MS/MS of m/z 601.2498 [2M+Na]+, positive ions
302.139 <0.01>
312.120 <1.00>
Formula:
C16H19NO4
Product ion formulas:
312.120 C16H19NNaO4+
Instrument:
Bruker timsTOF Pro 2
CE:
20 eV
CCS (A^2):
217.5
